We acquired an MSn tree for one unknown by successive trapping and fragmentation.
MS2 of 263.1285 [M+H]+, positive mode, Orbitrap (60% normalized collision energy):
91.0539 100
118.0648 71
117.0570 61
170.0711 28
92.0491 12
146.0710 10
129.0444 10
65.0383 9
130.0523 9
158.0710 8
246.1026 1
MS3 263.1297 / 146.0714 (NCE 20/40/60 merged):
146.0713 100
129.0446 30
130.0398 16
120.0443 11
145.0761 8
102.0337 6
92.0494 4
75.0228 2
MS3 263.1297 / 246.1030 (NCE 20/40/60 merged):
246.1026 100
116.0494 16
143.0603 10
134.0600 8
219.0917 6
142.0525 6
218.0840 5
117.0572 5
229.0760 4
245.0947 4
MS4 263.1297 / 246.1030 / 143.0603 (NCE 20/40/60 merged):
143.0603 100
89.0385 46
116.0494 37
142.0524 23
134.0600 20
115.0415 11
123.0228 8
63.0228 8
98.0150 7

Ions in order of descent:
C16H15N4+, minus C8H7N gives C8H8N3+
C16H15N4+, minus H3N gives C16H12N3+, minus C7H5N gives C9H7N2+
Formula	C16H14N4
Smiles	c1cncc(C2CC2Nc2ncnc3ccccc23)c1
